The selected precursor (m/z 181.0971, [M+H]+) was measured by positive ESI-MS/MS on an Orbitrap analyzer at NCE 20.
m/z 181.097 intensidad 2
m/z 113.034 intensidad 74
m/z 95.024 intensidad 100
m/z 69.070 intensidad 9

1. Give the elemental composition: C9H12N2O2
2. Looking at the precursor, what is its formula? C9H13N2O2+
3. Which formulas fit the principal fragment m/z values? 113.034 C4H5N2O2+, 95.024 C4H3N2O+, 69.070 C5H9+
4. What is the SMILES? O=C(O)c1ccnn1C1CCCC1
